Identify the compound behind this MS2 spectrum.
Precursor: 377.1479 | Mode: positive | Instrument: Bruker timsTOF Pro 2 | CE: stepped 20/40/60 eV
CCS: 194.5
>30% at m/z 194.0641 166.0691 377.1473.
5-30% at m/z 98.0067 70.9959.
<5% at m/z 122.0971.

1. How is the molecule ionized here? [M+H]+
2. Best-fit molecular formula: C18H24N4OS2
3. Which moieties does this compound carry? amide; aniline nitrogen; piperazine; thiazole
4. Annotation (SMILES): Cc1csc(N2CCN(C(=O)c3sc(C4CCCC4)nc3C)CC2)n1
